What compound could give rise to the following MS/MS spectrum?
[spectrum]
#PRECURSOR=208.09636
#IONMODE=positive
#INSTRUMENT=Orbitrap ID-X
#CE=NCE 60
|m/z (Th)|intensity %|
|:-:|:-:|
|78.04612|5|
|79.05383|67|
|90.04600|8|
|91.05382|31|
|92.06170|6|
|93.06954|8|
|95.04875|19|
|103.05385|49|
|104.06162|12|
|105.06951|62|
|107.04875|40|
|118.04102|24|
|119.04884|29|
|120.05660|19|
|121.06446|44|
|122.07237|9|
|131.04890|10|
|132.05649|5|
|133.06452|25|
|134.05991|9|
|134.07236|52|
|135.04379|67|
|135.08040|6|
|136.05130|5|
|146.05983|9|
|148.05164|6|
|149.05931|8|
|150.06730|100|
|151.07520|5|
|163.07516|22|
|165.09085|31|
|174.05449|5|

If [M+H]+ is correct, the neutral compound is 208.09636 - 1.0073 = 207.0891 Da.
5 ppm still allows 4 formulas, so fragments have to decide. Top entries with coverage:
C6H14ClN5O +1.9 ppm, 38%
C11H13NO3 -2.2 ppm, 99%
C5H14N5O2P +2.8 ppm, 64%
The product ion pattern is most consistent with C11H13NO3 (mass error -2.2 ppm, RDBE 6).
Sub-formulas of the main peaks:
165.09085 C10H13O2+, loss of isocyanic acid (CHNO)
150.06730 C9H10O2+, loss of C2H4NO
135.04379 C8H7O2+, loss of C3H7NO; methylenedioxybenzyl or methoxybenzoyl
134.07236 C9H10O+, loss of C2H4NO2
121.06446 C8H9O+, loss of C3H5NO2; methoxybenzyl
107.04875 C7H7O+, loss of C4H7NO2; hydroxybenzyl
105.06951 C8H9+, loss of C3H5NO3
103.05385 C8H7+, loss of C3H7NO3
79.05383 C6H7+, loss of C5H7NO3
Structural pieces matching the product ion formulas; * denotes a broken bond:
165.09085 *CCc1cc(OC)c(OC)cc1*
150.06730 *Cc1cc(OC)c(OC)cc1*
135.04379 *c1cc(OC)c(OC)cc1*
Assigned: Corydaldine / C11H13NO3 / c1(OC)cc2c(cc1OC)CCNC2=O
Biosynthetic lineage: Alkaloids > Pseudoalkaloids
